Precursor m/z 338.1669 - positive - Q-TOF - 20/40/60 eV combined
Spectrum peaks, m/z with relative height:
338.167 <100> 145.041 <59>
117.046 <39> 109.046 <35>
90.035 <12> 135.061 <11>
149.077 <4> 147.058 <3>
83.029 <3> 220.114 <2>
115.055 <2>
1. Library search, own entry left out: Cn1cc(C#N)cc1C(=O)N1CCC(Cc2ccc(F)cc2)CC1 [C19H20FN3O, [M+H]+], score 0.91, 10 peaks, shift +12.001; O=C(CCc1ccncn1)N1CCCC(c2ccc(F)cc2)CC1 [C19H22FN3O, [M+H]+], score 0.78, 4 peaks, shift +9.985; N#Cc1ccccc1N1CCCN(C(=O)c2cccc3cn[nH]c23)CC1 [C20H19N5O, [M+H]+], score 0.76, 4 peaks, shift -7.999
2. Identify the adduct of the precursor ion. [M+H]+
3. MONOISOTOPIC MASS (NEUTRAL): 337.1590
4. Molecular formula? C20H20FN3O
5. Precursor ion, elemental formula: C20H21FN3O+
6. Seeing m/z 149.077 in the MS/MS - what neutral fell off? C10H11N3O
7. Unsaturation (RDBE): 12
8. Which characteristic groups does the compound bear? amide; benzene ring; piperidine; pyrazole; aryl fluoride
9. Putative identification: 4-{4-[(3-fluorophenyl)methyl]piperidine-1-carbonyl}-1H-indazole
10. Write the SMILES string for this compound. O=C(c1cccc2[nH]ncc12)N1CCC(Cc2cccc(F)c2)CC1
